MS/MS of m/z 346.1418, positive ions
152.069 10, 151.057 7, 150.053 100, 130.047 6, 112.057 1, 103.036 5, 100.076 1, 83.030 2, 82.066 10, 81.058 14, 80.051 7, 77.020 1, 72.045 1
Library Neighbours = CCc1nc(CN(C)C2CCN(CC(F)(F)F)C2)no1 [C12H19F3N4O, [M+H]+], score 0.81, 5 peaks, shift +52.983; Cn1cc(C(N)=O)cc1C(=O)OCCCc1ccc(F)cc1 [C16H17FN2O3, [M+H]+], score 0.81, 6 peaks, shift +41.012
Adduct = [M+H]+
Formula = C12H22F3N3O3S
Fragments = 150.053 C6H7F3N+, 82.066 C5H8N+, 81.058 C5H7N+
Smiles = CN(C)C(=O)CCN1CC(C(F)(F)F)C(S(=O)(=O)N(C)C)C1
Name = 3-[(3S,4S)-3-(dimethylsulfamoyl)-4-(trifluoromethyl)pyrrolidin-1-yl]-N,N-dimethylpropanamide
Instrument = Bruker timsTOF Pro 2
Collision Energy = 60 eV
Ccs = 169.6
